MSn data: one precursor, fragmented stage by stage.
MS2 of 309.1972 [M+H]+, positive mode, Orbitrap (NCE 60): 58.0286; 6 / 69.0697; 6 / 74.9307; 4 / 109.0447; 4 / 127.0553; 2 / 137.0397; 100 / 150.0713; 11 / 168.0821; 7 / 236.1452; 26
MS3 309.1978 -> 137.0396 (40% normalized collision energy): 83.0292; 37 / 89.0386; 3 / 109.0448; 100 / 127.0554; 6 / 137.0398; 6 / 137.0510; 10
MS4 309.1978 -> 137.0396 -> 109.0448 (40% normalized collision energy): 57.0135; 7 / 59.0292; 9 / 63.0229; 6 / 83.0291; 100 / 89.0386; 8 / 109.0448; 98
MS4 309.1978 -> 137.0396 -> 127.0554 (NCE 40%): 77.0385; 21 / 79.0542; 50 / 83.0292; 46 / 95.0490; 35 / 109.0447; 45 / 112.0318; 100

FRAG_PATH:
C17H26FN2O2+ -(C9H20N2O)-> C8H6FO+ -(CO)-> C7H6F+
formula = C17H25FN2O2
class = Benzene and substituted derivatives / Toluenes
smiles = Cc1cc(C(=O)N(C)C(CN2CC(O)C2)C(C)C)ccc1F
name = CCR2 antagonist 3
